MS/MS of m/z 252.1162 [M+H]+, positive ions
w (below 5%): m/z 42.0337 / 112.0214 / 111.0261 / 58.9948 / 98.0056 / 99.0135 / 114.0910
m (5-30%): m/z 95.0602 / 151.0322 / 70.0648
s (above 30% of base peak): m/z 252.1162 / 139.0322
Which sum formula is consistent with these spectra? C12H17N3OS
Groups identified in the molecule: secondary amine; imidazole; thiazole
Structure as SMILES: Cc1nc2sccn2c1CNC1CCOCC1
MS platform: Orbitrap ID-X
CE: NCE 20/45/60 merged
